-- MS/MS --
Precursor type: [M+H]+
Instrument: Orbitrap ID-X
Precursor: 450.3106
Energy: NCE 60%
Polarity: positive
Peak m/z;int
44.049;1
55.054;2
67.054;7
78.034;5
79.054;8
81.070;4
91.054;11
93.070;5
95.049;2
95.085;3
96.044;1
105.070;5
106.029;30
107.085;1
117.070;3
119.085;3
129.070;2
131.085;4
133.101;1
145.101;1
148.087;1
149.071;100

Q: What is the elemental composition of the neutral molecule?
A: C28H39N3O2
Q: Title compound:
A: Nicodicosapent
Q: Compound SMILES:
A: CCC=CCC=CCC=CCC=CCC=CCCCC(=O)NCCNC(=O)c1cccnc1
